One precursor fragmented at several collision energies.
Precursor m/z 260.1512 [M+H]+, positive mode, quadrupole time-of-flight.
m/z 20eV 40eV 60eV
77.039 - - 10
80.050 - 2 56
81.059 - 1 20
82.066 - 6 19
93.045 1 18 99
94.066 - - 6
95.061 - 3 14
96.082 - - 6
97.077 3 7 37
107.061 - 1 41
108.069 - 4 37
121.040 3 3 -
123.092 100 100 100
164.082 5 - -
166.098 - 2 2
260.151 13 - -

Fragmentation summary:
123.092 C7H11N2+; 108.069 C6H8N2+; 107.061 C6H7N2+; 97.077 C5H9N2+; 95.061 C5H7N2+; 93.045 C5H5N2+; 80.050 C5H6N+
Formula:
C13H17N5O
Propose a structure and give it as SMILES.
Cc1cnc(C(=O)NC(C)c2cnn(C)c2C)cn1
